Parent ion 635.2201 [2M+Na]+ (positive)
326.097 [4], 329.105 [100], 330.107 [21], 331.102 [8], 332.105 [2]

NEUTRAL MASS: 306.1150
FORMULA: C14H18N4O2S
INSTRUMENT: Bruker timsTOF Pro 2
COLLISION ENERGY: 20 eV
CCS: 245.6
